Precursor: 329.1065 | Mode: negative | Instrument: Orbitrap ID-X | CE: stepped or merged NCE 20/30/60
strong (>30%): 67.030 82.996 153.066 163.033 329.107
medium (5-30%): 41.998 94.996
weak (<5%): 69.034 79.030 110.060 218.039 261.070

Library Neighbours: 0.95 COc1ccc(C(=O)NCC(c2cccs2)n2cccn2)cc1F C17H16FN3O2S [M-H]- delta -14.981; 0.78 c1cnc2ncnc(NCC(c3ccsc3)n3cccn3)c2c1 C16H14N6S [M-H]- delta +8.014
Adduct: [M-H]-
Candidate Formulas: C18H19ClN2O2 (+0.8 ppm), C10H23ClN4O4S (+2.8 ppm), C16H18N4O2S (-3.8 ppm); 31 CHNOPSFCl formulas within 5 ppm
Formula: C16H18N4O2S
Smiles: Cc1noc(C)c1CC(=O)NCC(c1cccs1)n1cccn1
